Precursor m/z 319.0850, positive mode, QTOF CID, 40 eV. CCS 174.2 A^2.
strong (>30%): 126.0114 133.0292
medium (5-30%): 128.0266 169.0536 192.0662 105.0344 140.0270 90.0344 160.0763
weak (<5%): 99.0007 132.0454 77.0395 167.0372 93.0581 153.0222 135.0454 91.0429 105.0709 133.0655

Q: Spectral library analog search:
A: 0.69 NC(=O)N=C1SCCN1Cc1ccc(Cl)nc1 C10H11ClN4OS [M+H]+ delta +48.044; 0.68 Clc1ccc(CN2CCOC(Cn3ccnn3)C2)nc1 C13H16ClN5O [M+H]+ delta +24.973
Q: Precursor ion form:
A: [M+H]+
Q: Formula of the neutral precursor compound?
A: C16H15ClN2O3
Q: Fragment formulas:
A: 192.0662 C10H10NO3+; 169.0536 C8H10ClN2+; 133.0292 C8H5O2+; 128.0266 C6H7ClN+; 126.0114 C6H5ClN+
Q: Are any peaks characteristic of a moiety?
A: 105.0344 = benzoyl, 77.0395 = phenyl
Q: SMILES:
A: O=C(O)c1cccc2c1OCCN(Cc1cncc(Cl)c1)C2
